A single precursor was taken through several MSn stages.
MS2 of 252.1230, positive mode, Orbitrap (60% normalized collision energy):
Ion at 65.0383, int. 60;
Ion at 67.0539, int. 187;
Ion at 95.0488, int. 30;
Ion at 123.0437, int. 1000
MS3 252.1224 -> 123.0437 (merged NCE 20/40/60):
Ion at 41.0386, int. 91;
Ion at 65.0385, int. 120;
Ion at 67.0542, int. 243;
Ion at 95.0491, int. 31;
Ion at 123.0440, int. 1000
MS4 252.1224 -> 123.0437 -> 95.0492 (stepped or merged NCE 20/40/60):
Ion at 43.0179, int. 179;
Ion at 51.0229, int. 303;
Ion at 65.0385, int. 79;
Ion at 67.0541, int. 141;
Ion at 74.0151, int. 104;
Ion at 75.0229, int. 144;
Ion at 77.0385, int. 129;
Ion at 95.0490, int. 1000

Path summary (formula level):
C13H18NO4+ -(C6H11NO2)-> C7H7O2+ -(CO)-> C6H7O+
{"adduct": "[M+H]+", "formula": "C13H17NO4", "smiles": "Cc1cc(C)c(C(=O)N2CCC(C)(C(=O)O)C2)o1"}
